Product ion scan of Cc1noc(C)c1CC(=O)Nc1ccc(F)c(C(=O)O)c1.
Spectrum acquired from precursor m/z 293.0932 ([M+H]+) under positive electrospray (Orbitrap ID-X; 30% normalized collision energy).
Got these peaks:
strong (>30%): 110.060 [C6H8NO+] 275.083 [C14H12FN2O3+] 293.093 [C14H14FN2O4+]
medium (5-30%): 68.049 [C4H6N+] 70.065 [C4H8N+] 112.075 [C6H10NO+] 135.080 136.075 [C8H10NO+] 152.034 164.014 [C8H3FNO2+] 182.025 [C8H5FNO3+] 185.060 223.088 251.082 [C12H12FN2O3+]
